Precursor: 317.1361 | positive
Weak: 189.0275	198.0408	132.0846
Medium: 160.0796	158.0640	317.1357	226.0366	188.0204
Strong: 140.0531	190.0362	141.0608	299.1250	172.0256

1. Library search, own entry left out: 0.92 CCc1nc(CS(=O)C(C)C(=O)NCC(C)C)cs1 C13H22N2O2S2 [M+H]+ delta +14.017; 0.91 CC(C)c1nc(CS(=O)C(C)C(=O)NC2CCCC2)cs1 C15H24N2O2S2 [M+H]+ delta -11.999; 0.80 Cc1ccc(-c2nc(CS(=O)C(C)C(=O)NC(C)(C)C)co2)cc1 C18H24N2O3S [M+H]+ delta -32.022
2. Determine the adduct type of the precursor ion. [M+H]+
3. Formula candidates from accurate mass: C14H24N2O2S2 (+2.9 ppm), C11H20ClF3N4O (+3.3 ppm), C11H22F2N2O4S (+6.3 ppm), C10H22ClFN4O4 (-8.0 ppm), C11H26ClN2O4P (-9.6 ppm); 49 CHNOPSFCl formulas within 10 ppm
4. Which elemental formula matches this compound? C14H24N2O2S2
5. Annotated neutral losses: H2O (water) to 299.1250
6. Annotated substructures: amide, thiazole
7. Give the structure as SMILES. CC(C)CNC(=O)C(C)S(=O)Cc1csc(C(C)C)n1
8. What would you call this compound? N-(2-methylpropyl)-2-{[2-(propan-2-yl)-1,3-thiazol-4-yl]methanesulfinyl}propanamide
9. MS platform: Bruker timsTOF Pro 2
10. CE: 20 eV
11. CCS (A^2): 171.8
